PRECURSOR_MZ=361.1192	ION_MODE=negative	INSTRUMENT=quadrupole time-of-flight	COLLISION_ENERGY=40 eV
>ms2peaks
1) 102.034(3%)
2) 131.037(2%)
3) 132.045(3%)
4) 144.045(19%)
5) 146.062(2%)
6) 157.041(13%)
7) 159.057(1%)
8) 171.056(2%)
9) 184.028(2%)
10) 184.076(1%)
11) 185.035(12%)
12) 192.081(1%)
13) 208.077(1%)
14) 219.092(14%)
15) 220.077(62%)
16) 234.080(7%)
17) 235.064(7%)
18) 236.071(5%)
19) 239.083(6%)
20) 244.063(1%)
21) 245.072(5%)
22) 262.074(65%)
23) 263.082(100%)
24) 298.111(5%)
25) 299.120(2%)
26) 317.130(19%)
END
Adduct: [M-H]-
Neutral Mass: 362.1267
Precursor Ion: C21H17N2O4-
Fragments: 317.130 C20H17N2O2-; 263.082 C16H11N2O2-; 262.074 C16H10N2O2-; 220.077 C15H10NO-; 219.092 C15H11N2-; 185.035 C10H5N2O2-; 157.041 C9H5N2O-; 144.045 C9H6NO-
Neutral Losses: CO2 (carbon dioxide) to 317.130
Formula: C21H18N2O4
Rdbe: 14
Groups: carboxylic acid, amide, benzene ring, pyrrolidine
Smiles: O=C(O)C1CCN(C(=O)c2ccccc2-c2ncc(-c3ccccc3)o2)C1
